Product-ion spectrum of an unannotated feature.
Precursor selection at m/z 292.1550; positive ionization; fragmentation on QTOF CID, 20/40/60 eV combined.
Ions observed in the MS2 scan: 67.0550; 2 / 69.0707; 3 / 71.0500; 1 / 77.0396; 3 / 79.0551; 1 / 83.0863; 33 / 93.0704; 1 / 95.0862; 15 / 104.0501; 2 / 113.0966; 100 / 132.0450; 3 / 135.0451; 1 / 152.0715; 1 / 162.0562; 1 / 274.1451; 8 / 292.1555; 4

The [M+H]+ assignment implies a neutral mass of 292.1550 - 1.0073 = 291.1477 Da.
17 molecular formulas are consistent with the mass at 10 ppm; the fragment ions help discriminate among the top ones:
C9H21N7O2S -0.1 ppm, 92%
C16H21NO4 +2.3 ppm, 93%
C14H23F2NOS +3.0 ppm, 89%
C10H22N5O3P +5.8 ppm, 89%
C16H21NO4 accounts for the largest share of fragment intensity and is selected (+2.3 ppm, RDBE 7).
Can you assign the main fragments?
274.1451 C16H20NO3+, loss of water (H2O)
113.0966 C7H13O+, loss of C9H9NO3
95.0862 C7H11+, loss of C9H11NO4
83.0863 C6H11+, loss of C10H11NO4
77.0396 C6H5+, loss of C10H17NO4; phenyl
Annotation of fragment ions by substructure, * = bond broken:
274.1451 *C(=O)c1cc(NC(=O)C2OCCC2C(C)C)ccc1C
113.0966 *C1OCCC1C(C)C
83.0863 *CCC(*)C(C)C
Output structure C(=O)(Nc1ccc(C)c(C(=O)O)c1)C1OCCC1C(C)C, formula C16H21NO4.
